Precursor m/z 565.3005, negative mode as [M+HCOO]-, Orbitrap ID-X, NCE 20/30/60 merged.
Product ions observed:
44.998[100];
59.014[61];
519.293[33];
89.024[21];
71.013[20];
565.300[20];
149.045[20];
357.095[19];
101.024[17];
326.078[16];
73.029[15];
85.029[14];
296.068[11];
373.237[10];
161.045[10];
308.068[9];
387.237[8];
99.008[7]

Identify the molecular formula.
C29H44O8
Biosynthetic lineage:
Terpenoids / Steroids / Cardenolides
Name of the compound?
Evomonoside
Predicted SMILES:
CC1OC(OC2CCC3(C)C(CCC4C3CCC3(C)C(C5=CC(=O)OC5)CCC43O)C2)C(O)C(O)C1O
Taxa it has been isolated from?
Erysimum marshallii, Thevetia peruviana, Thevetia ahouai
